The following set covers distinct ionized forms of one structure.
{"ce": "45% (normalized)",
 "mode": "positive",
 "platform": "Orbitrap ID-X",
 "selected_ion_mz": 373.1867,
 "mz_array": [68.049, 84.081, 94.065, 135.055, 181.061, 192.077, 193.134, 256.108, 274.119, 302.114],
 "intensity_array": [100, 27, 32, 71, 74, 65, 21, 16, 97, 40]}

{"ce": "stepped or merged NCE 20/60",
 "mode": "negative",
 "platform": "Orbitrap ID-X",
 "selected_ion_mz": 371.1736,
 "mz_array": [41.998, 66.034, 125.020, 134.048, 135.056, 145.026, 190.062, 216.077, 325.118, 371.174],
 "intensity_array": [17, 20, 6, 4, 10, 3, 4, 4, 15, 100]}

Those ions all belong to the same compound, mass 372.1794 from 373.1867 as [M+H]+; 372.1809 from 371.1736 as [M-H]-.
Assigned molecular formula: C19H24N4O4. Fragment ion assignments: from the [M-H]- precursor, 216.077 C11H10N3O2-; 135.056 C7H7N2O-; 134.048 C7H6N2O-; 66.034 C4H4N-; 41.998 CNO-. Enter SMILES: [nH]1c(C2CC2)nc(C(=O)N2CC3COCC3(C(=O)N3CCCC3)C2)cc1=O.
